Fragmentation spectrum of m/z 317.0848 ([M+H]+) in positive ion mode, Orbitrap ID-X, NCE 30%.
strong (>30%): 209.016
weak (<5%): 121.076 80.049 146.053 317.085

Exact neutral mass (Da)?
316.0779
Determine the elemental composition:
C17H14ClFN2O
Putative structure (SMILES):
c1(CNCc2ccc(-c3ccc(F)c(Cl)c3)o2)ccncc1
